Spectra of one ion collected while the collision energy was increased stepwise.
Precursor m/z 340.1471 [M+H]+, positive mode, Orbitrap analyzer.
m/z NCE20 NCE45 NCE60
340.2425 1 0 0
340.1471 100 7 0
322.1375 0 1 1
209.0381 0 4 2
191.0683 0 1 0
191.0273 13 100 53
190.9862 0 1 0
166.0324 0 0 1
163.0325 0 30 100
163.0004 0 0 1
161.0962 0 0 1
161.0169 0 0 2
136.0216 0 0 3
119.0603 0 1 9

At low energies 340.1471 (C19H22N3OS+) dominates the spectrum; 163.0325 (C8H7N2S+) does so at high energies.
- Determine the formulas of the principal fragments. 191.0273 C9H7N2OS+, 163.0325 C8H7N2S+
- Which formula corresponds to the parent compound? C19H21N3OS
- SMILES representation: Cc1ccc2c(N)c(C(=O)Nc3ccc(C(C)(C)C)cc3)sc2n1
- Identify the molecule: 3-amino-N-(4-tert-butylphenyl)-6-methylthieno[2,3-b]pyridine-2-carboxamide
